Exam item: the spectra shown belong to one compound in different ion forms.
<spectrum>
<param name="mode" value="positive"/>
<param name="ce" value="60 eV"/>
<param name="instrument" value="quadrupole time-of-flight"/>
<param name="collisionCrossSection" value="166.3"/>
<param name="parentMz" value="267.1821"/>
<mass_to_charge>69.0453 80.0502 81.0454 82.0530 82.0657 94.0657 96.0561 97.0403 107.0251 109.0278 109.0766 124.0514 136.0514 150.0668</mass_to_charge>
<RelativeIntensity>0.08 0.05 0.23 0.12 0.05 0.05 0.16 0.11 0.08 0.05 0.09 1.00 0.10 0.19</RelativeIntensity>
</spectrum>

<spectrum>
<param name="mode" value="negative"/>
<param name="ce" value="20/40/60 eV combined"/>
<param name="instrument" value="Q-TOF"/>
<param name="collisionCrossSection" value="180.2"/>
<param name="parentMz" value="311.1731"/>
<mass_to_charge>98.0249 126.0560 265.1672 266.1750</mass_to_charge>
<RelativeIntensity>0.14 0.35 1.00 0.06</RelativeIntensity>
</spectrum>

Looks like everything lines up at 266.1748 from 267.1821 as [M+H]+, 266.1749 from 311.1731 as [M+HCOO]- neutral.
Formula	C13H22N4O2
Fragments	from the [M+HCOO]- precursor, 266.1750 C13H22N4O2-; 265.1672 C13H21N4O2-; 126.0560 C6H8NO2-; 98.0249 C4H4NO2-
Smiles	CC(C)c1nn(C)cc1NC(=O)NC1(CO)CCC1
